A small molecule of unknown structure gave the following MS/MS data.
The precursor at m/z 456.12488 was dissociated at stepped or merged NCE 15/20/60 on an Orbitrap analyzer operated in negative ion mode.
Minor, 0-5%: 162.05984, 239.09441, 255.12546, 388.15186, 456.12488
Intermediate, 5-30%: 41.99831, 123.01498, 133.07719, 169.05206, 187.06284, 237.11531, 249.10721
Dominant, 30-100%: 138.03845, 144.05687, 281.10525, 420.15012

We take [M+Cl]-, so the intact neutral weighs 456.12488 - 34.9694 = 421.1555 Da.
Mass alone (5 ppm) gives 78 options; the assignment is C22H23N5O2S, error -4.2 ppm, RDBE 14.
Formulas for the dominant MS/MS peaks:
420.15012 C22H22N5O2S-, loss of hydrogen chloride (ClH)
281.10525 C15H13N4O2-, loss of C7H10ClNS
249.10721 C13H17N2OS-, loss of C9H6ClN3O
187.06284 C9H7N4O-, loss of C13H16ClNOS
144.05687 C8H6N3-, loss of C14H17ClN2O2S
138.03845 C7H8NS-, loss of C15H15ClN4O2
123.01498 C6H5NS-, loss of C16H18ClN4O2
The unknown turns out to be N-[3-(METHYLSULFANYL)PHENYL]-1-[5-(PYRIDIN-4-YL)-1H-PYRAZOLE-3-CARBONYL]PIPERIDINE-4-CARBOXAMIDE; its formula is C22H23N5O2S and its SMILES is CSc1cccc(NC(=O)C2CCN(C(=O)c3cc(-c4ccncc4)n[nH]3)CC2)c1.
